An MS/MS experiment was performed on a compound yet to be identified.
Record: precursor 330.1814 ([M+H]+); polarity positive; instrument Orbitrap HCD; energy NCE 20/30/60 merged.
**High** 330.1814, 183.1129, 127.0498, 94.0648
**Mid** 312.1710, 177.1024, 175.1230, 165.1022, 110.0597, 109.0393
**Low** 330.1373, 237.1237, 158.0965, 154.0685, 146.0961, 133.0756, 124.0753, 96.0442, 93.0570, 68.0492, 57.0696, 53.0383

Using [M+H]+, the arithmetic 330.1814 - 1.0073 gives 329.1741 Da for M.
For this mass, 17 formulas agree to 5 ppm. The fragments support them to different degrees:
C18H23N3O3 +0.6 ppm, 99%
C15H24FN3O4 -2.9 ppm, 97%
C12H24N7O2P +3.7 ppm, 98%
Parsimony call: C18H23N3O3 (+0.6 ppm, RDBE 9) beats C12H24N7O2P, which covers the fragments equally but needs more heteroatom kinds.
Diagnostic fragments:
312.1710 C18H22N3O2+, loss of water (H2O)
183.1129 C9H15N2O2+, loss of C9H9NO
177.1024 C10H13N2O+, loss of C8H11NO2
165.1022 C9H13N2O+, loss of C9H11NO2
110.0597 C6H8NO+, loss of C12H16N2O2
109.0393 C5H5N2O+, loss of C13H19NO2
94.0648 C6H8N+, loss of C12H16N2O3
Parts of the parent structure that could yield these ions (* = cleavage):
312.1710 *C1(Cc2ccncc2)CCN(C(=O)Cc2c(C)noc2C)CC1
110.0597 *Cc1c(C)noc1C
94.0648 *Cc1ccncc1
Confirmed: OC1(Cc2ccncc2)CCN(C(=O)Cc2c(C)noc2C)CC1 (C18H23N3O3).
